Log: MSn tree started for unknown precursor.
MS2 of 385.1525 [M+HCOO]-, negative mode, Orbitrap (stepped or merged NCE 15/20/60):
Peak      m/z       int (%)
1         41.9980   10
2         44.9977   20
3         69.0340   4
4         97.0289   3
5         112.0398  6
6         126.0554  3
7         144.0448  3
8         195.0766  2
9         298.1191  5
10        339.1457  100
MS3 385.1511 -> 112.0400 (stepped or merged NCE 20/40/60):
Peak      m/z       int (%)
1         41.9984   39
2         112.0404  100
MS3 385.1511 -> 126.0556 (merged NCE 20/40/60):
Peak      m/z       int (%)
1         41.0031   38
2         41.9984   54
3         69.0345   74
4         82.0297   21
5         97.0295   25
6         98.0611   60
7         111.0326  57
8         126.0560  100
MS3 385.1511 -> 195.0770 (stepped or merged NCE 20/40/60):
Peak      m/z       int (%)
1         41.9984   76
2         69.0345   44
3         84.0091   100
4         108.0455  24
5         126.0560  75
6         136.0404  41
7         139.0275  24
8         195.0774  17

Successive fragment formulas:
C19H21N4O5- -(C13H13N3O3)-> C6H8NO2-
C19H21N4O5- -(C10H10N2O2)-> C9H11N2O3-
Assigned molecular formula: C18H20N4O3. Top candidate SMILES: c1(C(O)CNC(=O)Cc2c(C)noc2C)ccc(-n2cccn2)cc1.
